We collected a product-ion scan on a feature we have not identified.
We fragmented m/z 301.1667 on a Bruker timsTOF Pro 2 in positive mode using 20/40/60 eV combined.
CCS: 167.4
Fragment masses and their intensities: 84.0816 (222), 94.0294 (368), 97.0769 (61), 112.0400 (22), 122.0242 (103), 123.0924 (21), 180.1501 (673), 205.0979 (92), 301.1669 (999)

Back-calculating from [M+H]+, 301.1667 - 1.0073 yields a neutral mass of 300.1594 Da.
Taking C16H20N4O2 from the 25 candidates at 10 ppm (+2.7 ppm error, RDBE 9).
Reading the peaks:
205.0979 C11H13N2O2+, loss of C5H8N2
180.1501 C10H18N3+, loss of C6H3NO2
122.0242 C6H4NO2+, loss of C10H17N3
97.0769 C5H9N2+, loss of C11H12N2O2
94.0294 C5H4NO+, loss of C11H17N3O
84.0816 C5H10N+, loss of C11H11N3O2; tetrahydropyridinium (piperidine type)
Fragment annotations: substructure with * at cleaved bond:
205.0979 *C1CCN(C(=O)c2ncccc2O)CC1
180.1501 *N1CCC(c2cnn(CC)c2)CC1
122.0242 *C(=O)c1ncccc1O
97.0769 *c1cnn(CC)c1
The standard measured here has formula C16H20N4O2 and structure CCn1cc(C2CCN(C(=O)c3ncccc3O)CC2)cn1.
